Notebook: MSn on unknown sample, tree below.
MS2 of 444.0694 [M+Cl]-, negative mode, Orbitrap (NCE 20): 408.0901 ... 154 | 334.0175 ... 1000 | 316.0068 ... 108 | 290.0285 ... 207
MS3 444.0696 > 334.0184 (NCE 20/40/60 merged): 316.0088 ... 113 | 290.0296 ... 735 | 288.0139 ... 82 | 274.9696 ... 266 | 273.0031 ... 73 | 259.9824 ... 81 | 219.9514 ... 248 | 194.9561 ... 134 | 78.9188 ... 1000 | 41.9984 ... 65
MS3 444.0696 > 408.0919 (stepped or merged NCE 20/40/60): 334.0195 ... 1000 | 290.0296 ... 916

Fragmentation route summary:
C18H24BrClN3O3- -(C4H11ClO)-> C14H13BrN3O2-
C18H24BrClN3O3- -(ClH)-> C18H23BrN3O3-
Formula: C18H24BrN3O3
Smiles: CC(C)(C)OC(=O)N1C2CCC(C2)C1C(=O)Nc1ccc(Br)cc1N
